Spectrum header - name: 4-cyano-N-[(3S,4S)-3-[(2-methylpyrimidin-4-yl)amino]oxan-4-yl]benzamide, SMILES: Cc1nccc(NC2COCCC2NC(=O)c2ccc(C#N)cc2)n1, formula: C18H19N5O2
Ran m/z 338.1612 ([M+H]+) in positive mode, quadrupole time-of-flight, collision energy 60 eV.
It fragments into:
strong (>30%): 130.0316 110.0719 102.0342
medium (5-30%): 164.0823 162.1030 160.0878 136.0877 122.0720 109.0767 95.0612 94.0661 94.0527 93.0452 83.0504
weak (<5%): 134.0714 75.0234
CCS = 189.0
